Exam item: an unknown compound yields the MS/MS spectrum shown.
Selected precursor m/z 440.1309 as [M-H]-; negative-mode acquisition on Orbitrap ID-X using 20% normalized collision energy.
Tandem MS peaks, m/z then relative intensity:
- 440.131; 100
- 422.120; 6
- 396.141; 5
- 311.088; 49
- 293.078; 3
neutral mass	441.1397
precursor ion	C19H18N7O6-
fragments	422.120 C19H16N7O5-, 396.141 C18H18N7O4-
neutral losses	H2O (water) to 422.120; CO2 (carbon dioxide) to 396.141
formula	C19H19N7O6
rdbe	14
class	Amino acids, peptides, and analogues
np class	Alkaloids / Pseudoalkaloids / pteridine alkaloids
groups	carboxylic acid, amide, aniline nitrogen, benzene ring, pyrimidine
smiles	Nc1nc(=O)c2nc(CNc3ccc(C(=O)NC(CCC(=O)O)C(=O)O)cc3)cnc2[nH]1
name	2-((4-((2-Amino-4-Oxo-1H-Pteridin-6-Yl)Methylamino)Benzoyl)Amino)Pentanedioic Acid
